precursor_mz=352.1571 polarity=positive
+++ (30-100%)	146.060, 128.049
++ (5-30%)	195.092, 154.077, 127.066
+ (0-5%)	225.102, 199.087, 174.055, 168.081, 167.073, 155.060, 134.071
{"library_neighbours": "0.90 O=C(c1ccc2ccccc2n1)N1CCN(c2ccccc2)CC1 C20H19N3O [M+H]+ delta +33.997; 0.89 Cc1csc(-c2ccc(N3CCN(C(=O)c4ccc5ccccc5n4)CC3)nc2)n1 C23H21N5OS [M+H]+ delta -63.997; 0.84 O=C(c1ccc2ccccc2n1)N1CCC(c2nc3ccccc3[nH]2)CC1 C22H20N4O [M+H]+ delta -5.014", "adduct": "[M+H]+", "formula": "C19H18FN5O", "precursor_ion": "C19H19FN5O+", "fragments": "199.087 C12H11N2O+, 195.092 C13H11N2+, 154.077 C7H9FN3+, 128.049 C9H6N+", "smiles": "Cc1ncnc(N2CCN(C(=O)c3nccc4ccccc34)CC2)c1F", "instrument": "Orbitrap ID-X", "collision_energy": "NCE 60%"}
